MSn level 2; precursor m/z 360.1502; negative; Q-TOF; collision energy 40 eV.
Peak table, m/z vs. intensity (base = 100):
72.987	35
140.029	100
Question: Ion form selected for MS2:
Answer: [M-H]-
Question: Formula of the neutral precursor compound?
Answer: C17H23N5O2S
Question: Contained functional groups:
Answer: methoxy; tertiary amine; urea; benzene ring
Question: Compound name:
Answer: 3-(5-cyclopropyl-1,3,4-thiadiazol-2-yl)-1-[2-(dimethylamino)-2-(4-methoxyphenyl)ethyl]urea
Question: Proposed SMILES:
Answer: COc1ccc(C(CNC(=O)Nc2nnc(C3CC3)s2)N(C)C)cc1
